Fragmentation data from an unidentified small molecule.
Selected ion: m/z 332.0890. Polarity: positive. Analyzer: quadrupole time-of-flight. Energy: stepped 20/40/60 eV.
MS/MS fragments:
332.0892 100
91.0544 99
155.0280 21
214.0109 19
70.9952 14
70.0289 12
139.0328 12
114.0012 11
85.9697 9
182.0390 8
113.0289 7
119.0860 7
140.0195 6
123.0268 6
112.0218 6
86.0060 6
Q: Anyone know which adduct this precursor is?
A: [M+H]+
Q: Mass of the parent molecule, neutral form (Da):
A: 331.0813
Q: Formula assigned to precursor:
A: C16H18N3OS2+
Q: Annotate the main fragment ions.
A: 214.0109 C7H8N3OS2+, 91.0544 C7H7+, 70.9952 C3H3S+
Q: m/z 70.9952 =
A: C3H3S+
Q: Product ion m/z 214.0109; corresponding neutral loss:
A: C9H10
Q: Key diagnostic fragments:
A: 91.0544 = benzyl/tropylium
Q: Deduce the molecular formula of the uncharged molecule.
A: C16H17N3OS2
Q: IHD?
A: 10
Q: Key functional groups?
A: thioether, benzene ring, thiazole
Q: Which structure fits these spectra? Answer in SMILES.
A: Cc1nc(C)c(-c2nnc(SCCCc3ccccc3)o2)s1
